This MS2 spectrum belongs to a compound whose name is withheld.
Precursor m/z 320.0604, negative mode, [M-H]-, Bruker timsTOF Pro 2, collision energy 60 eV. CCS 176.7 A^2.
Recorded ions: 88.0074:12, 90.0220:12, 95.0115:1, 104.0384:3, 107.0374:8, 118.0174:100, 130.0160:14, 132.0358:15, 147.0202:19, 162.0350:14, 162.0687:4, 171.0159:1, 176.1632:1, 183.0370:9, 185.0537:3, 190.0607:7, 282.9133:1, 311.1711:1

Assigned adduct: [M-H]-. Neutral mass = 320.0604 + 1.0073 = 321.0677 Da.
Accurate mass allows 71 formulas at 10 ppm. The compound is C15H13ClFN3O2 (-1.1 ppm, 10 rings plus double bonds).
Identify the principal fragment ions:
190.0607 C9H8N3O2-, loss of C6H4ClF
183.0370 C11H4FN2-, loss of C4H8ClNO2
147.0202 C7H3N2O2-, loss of C8H9ClFN
104.0384 C6H4N2-, loss of C9H8ClFNO2
90.0220 C5H2N2-, loss of C10H10ClFNO2
Bond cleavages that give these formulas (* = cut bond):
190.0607 *C(=O)Nc1ccnc(C(=O)N(C)C)c1
147.0202 *C(=O)Nc1ccnc(C(*)=O)c1
90.0220 *Nc1ccnc(*)c1
Annotation: CN(C)C(=O)c1cc(NC(=O)c2cc(F)cc(Cl)c2)ccn1, C15H13ClFN3O2
